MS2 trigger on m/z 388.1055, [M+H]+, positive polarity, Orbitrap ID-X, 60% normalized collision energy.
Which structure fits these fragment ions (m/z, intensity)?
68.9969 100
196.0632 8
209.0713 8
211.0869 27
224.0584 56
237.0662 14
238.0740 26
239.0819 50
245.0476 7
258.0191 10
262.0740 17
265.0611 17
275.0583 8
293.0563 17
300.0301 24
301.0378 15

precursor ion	C19H19ClN3O4+
formula	C19H18ClN3O4
rdbe	12
class	Organoheterocyclic compounds > Azoles > Pyrazoles
smiles	c1cc(-c2c(-c3cc(Cl)c(O)cc3O)n[nH]c2C(=O)NCC)ccc1OC
name	5-(5-chloro-2,4-dihydroxyphenyl)-N-ethyl-4-(4-methoxyphenyl)-1H-pyrazole-3-carboxamide
